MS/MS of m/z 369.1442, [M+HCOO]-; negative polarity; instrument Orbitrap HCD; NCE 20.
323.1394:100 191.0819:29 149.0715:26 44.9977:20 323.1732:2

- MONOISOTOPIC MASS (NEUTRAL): 324.1474
- Formulas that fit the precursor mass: C12H17FN8O2 (+0.5 ppm), C9H18F2N8O3 (-3.1 ppm), C17H19F3N2O (+3.2 ppm), C19H20N2O3 (-4.3 ppm); 24 CHNOPSFCl formulas within 5 ppm
- Neutral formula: C19H20N2O3
- Major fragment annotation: 323.1394 C19H19N2O3-; 191.0819 C10H11N2O2-; 149.0715 C8H9N2O-
- Translate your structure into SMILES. c1c(NC(=O)CC2OCCc3ccccc32)cccc1C(=O)NC
